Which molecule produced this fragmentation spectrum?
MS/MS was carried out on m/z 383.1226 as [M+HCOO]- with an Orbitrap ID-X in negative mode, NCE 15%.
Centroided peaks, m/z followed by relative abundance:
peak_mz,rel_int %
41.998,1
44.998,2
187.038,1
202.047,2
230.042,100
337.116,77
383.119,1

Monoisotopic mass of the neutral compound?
338.1242
Composition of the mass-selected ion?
C18H18F3N2O4-
Determine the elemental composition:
C17H17F3N2O2
Present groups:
alcohol; urea; benzene ring; trifluoromethyl
SMILES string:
Cc1ccc(NC(=O)NCC(O)c2ccc(C(F)(F)F)cc2)cc1
